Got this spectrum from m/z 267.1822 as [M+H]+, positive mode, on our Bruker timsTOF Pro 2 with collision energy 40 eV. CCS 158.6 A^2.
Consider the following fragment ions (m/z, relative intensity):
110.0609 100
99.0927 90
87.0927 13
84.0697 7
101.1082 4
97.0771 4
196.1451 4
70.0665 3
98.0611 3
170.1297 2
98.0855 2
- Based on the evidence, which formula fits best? C13H22N4O2
- What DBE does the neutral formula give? 5
- Which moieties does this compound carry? amide; secondary amine; tertiary amine; piperazine
- Structural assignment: CNCC(=O)N1CCN(Cc2nc(C)c(C)o2)CC1
